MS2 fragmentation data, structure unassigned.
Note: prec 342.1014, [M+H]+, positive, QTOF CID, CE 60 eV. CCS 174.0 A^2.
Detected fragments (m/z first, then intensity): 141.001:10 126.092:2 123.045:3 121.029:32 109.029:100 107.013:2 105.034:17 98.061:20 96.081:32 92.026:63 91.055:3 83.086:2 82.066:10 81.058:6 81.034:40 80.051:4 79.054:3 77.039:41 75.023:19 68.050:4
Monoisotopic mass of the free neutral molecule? 341.0933. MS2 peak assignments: 121.029 C7H5O2+, 105.034 C7H5O+, 98.061 C5H8NO+, 96.081 C6H10N+, 92.026 C6H4O+, 81.034 C5H5O+, 77.039 C6H5+, 75.023 C6H3+. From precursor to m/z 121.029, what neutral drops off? C8H15NO4S. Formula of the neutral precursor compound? C15H19NO6S. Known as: 2-(4-{5-oxa-8-azaspiro[2.6]nonane-8-sulfonyl}phenoxy)acetic acid. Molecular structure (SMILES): O=C(O)COc1ccc(S(=O)(=O)N2CCOCC3(CC3)C2)cc1.
